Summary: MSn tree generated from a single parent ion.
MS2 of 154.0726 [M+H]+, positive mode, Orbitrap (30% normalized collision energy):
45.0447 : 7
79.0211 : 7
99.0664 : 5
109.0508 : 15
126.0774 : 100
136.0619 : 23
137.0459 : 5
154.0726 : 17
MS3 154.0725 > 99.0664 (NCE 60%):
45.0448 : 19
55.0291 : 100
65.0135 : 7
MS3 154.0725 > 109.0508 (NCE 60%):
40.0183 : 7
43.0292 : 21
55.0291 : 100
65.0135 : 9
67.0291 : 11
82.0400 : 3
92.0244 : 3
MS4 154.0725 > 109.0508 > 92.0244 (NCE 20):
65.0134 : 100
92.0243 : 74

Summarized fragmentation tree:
C5H8N5O+ -(C2HNO)-> C3H7N4+
C5H8N5O+ -(CH3NO)-> C4H5N4+ -(H3N)-> C4H2N3+
Q: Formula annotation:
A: C5H7N5O
Q: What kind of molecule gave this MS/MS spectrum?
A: Diazines / Pyrimidines and pyrimidine derivatives
Q: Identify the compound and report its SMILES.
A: Nc1ncnc(N)c1NC=O
Q: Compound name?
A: FAPy-adenine
